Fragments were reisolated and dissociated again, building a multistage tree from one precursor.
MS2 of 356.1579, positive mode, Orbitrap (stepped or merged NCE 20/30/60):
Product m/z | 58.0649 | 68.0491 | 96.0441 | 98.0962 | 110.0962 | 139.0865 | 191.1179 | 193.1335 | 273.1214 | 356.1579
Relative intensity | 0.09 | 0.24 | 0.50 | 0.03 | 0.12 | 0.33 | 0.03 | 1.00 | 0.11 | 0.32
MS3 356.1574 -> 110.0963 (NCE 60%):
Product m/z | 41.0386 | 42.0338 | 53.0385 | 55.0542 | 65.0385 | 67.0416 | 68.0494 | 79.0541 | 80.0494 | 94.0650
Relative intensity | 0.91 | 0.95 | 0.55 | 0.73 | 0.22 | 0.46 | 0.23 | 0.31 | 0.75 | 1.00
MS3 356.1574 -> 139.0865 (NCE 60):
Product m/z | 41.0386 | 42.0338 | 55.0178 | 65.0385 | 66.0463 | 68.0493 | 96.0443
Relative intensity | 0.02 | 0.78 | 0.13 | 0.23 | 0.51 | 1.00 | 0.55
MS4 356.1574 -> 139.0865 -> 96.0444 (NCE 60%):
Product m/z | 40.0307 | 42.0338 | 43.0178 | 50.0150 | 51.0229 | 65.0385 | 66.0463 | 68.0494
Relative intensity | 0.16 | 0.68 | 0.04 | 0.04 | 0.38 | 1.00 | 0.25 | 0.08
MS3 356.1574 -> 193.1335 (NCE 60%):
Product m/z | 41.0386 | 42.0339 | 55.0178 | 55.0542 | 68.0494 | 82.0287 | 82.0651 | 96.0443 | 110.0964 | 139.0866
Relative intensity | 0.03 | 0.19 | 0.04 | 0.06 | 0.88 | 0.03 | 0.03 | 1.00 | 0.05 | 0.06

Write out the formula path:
C17H21F3N3O2+ -(C10H9F3N2O2)-> C7H12N+
C17H21F3N3O2+ -(C10H10F3NO)-> C7H11N2O+ -(C2H5N)-> C5H6NO+
C17H21F3N3O2+ -(C6H4F3NO)-> C11H17N2O+
1. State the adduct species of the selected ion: [M+H]+
2. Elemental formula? C17H20F3N3O2
3. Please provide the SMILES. Cc1cc(CN2CCCC(COc3ncccc3C(F)(F)F)C2)on1
